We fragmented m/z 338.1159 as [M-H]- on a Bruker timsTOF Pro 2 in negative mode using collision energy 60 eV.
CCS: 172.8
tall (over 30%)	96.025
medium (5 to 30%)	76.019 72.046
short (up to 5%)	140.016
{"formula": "C15H18FN3O5", "fragments": "96.025 C5H3FN-, 76.019 C5H2N-, 72.046 C3H6NO-", "rdbe": "8", "smiles": "CC(=O)N(CC(=O)O)CC1CN(C(=O)c2cncc(F)c2)CCO1"}
